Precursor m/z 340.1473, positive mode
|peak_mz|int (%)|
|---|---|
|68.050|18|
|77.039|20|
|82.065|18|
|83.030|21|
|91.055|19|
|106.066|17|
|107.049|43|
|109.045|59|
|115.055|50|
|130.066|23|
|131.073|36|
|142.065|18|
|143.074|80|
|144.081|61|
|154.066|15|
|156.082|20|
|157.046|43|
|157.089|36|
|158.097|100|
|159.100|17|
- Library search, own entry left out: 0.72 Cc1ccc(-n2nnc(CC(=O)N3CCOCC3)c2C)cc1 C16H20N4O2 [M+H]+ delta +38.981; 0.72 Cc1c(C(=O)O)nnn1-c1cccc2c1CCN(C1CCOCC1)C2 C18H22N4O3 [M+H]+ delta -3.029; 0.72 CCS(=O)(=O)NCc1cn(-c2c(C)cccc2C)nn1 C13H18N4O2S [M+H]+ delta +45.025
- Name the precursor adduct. [M+H]+
- Possible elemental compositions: C16H19F2N3O3 (+1.7 ppm), C11H23ClFN7S (-2.4 ppm), C11H22FN5O4S (+7.0 ppm); 48 CHNOPSFCl formulas within 10 ppm
- What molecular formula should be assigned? C16H19F2N3O3
- Top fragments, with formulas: 157.046 C8H7F2O+; 156.082 C8H11FNO+; 109.045 C7H6F+; 107.049 C7H7O+; 91.055 C7H7+; 82.065 C5H8N+; 68.050 C4H6N+
- Key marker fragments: 91.055 = benzyl/tropylium
- Functional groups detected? urea, benzene ring
- Deduced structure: Cc1noc(C)c1CN(C)C(=O)NCc1cccc(OC(F)F)c1
- Instrument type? Bruker timsTOF Pro 2
- Which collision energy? 60 eV
- Collision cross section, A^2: 166.5
